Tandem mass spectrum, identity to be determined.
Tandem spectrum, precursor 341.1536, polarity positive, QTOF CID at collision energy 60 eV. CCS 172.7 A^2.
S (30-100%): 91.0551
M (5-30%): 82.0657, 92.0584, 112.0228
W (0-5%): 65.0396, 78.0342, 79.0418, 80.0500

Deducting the [M+H]+ adduct from the precursor gives 341.1536 - 1.0073 = 340.1463 Da.
Accurate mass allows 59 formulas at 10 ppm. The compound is C16H24N2O4S (+1.9 ppm, 6 rings plus double bonds).
The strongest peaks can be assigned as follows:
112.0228 C5H6NS+, loss of C11H19NO4
91.0551 C7H7+, loss of C9H18N2O4S; benzyl/tropylium
82.0657 C5H8N+, loss of C11H17NO4S
65.0396 C5H5+, loss of C11H20N2O4S
Likely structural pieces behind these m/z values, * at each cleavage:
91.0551 *Cc1ccccc1
82.0657 *C1CCN(*)CC1
Annotated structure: N-(3-hydroxypropyl)-1-phenylmethanesulfonylpiperidine-4-carboxamide (C16H24N2O4S), O=C(NCCCO)C1CCN(S(=O)(=O)Cc2ccccc2)CC1
